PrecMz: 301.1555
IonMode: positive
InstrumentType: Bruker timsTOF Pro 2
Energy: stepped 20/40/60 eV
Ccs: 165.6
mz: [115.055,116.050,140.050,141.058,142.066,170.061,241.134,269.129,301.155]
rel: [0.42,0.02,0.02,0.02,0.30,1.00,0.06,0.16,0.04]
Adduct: [M+H]+
Formula: C17H20N2O3
Groups: ester, amide, methoxy, benzene ring, pyridine
Name: methyl 2-methyl-2-[N-methyl-1-(2-methylquinolin-8-yl)formamido]propanoate
Smiles: C(=O)(c1cccc2ccc(C)nc12)N(C)C(C)(C)C(=O)OC
